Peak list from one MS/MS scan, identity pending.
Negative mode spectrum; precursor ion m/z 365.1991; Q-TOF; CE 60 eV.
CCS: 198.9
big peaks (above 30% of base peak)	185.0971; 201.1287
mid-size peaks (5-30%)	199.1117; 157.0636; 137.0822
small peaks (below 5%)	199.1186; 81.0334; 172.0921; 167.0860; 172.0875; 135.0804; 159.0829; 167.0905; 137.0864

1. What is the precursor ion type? [M-H]-
2. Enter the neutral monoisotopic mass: 366.2056
3. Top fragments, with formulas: 201.1287 C14H17O-; 199.1117 C14H15O-; 185.0971 C13H13O-
4. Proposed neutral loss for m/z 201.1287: C7H8N4O
5. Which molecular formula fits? C21H26N4O2
6. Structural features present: amide, benzene ring
7. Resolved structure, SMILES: O1CCC2(CC2C(=O)NC2CCc3ncnn3C2)c2cc(C(C)C)ccc21
